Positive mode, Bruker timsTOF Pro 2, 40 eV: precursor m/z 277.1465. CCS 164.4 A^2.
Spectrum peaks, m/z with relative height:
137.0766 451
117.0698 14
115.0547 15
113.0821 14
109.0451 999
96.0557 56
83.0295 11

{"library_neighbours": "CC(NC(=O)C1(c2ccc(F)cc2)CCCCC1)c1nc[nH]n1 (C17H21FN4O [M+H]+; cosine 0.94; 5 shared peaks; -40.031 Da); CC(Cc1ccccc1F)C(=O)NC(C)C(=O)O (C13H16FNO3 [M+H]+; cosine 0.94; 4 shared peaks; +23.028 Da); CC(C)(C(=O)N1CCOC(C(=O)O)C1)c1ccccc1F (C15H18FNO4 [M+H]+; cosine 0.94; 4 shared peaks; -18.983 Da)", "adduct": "[M+H]+", "candidate_formulas": "C14H17FN4O (+2.1 ppm), C8H19F3N4O3 (-6.2 ppm), C17H16N4 (+6.3 ppm), C15H26Cl2 (-7.0 ppm); 16 CHNOPSFCl formulas within 10 ppm", "formula": "C14H17FN4O", "fragments": "137.0766 C9H10F+, 109.0451 C7H6F+, 96.0557 C4H6N3+", "smiles": "Cc1nc(CNC(=O)C(C)(C)c2ccccc2F)n[nH]1"}
